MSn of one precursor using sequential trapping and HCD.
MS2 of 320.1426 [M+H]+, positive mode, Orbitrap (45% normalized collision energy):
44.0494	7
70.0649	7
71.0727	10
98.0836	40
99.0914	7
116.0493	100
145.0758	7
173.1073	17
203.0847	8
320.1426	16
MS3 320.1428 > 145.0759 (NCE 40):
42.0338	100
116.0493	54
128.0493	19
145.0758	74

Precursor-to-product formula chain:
C16H22N3O2S+ -(C7H13NO2S)-> C9H9N2+
1. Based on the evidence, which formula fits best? C16H21N3O2S
2. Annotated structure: N#Cc1cccc(CN2CCCN(S(=O)(=O)C3CC3)CC2)c1
